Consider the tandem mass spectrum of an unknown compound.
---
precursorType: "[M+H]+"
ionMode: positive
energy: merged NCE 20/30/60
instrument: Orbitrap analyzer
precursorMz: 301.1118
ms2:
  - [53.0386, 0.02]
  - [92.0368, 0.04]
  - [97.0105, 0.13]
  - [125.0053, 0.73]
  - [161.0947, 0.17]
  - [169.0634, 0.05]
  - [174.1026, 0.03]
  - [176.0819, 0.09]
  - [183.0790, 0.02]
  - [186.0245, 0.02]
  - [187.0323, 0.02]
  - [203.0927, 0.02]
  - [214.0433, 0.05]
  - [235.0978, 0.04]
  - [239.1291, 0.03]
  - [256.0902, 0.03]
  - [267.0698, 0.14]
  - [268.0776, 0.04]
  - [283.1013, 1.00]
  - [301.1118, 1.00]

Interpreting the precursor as [M+H]+ gives M = 301.1118 - 1.0073, i.e. 300.1045 Da.
Candidates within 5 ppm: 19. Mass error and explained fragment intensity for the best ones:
C15H16N4OS +0.1 ppm, 100%
C11H21FO6S +0.8 ppm, 48%
C14H18ClFN2O2 +1.5 ppm, 46%
C10H19F2N2O4P -1.8 ppm, 46%
For C15H16N4OS, m/z 161.0947 corresponds to C9H11N3+; C11H21FO6S offers no such fragment.
Since C15H16N4OS explains more fragment intensity than any rival, it was chosen (+0.1 ppm, RDBE 10).
Going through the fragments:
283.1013 C15H15N4S+, loss of water (H2O)
268.0776 C14H12N4S+, loss of CH5O
267.0698 C14H11N4S+, loss of CH6O
161.0947 C9H11N3+, loss of C6H6NOS
125.0053 C6H5OS+, loss of C9H12N4
97.0105 C5H5S+, loss of C10H12N4O
Cleavage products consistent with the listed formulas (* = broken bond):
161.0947 *c1cccn2nc(C(C)C)nc12
125.0053 *C(=O)c1sccc1C
97.0105 *c1sccc1C
Identity: 3-METHYL-N-[2-(PROPAN-2-YL)-[1,2,4]TRIAZOLO[1,5-A]PYRIDIN-8-YL]THIOPHENE-2-CARBOXAMIDE, C15H16N4OS, structure c1cc(C)c(C(=O)Nc2cccn3nc(C(C)C)nc23)s1.
